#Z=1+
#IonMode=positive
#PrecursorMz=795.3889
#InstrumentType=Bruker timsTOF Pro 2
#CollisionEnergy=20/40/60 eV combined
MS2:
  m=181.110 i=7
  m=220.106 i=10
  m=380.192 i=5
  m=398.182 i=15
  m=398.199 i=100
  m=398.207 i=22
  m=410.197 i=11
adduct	[2M+H]+
formula	C21H24FN5O2
fragments	398.199 C21H25FN5O2+
smiles	Cc1nc2cc(O)nn2c(C)c1CCC(=O)N1CCN(c2ccccc2F)CC1
